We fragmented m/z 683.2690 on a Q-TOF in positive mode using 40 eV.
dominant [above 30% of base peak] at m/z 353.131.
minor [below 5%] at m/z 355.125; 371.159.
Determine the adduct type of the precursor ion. [2M+Na]+
Enter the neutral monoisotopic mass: 330.1402
MolecularFormula: C18H22N2O2S
